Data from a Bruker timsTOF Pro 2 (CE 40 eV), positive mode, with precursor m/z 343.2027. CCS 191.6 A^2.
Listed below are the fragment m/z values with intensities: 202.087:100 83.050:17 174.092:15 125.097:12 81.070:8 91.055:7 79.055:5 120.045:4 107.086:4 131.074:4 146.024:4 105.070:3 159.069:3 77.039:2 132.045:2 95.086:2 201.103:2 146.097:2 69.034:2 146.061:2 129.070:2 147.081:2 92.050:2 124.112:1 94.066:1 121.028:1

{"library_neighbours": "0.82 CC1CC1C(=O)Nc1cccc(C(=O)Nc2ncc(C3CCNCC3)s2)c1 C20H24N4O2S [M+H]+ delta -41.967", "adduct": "[M+H]+", "formula": "C20H26N2O3", "smiles": "CC1CC1C(=O)Nc1cccc(C(=O)NC2(C)CCOC2C2CC2)c1"}
